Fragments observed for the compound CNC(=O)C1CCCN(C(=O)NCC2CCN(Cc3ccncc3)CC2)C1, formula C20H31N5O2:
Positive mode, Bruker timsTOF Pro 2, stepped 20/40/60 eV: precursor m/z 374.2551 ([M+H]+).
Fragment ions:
m/z:
84.0809, 92.0496, 96.0810, 112.0760, 114.0916, 125.1075, 135.0917, 139.0868, 143.1183, 153.1022, 189.1388, 232.1450, 374.2555
I(rel):
13, 17, 4, 9, 5, 2, 4, 4, 87, 2, 11, 100, 8
Ion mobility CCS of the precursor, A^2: 188.9
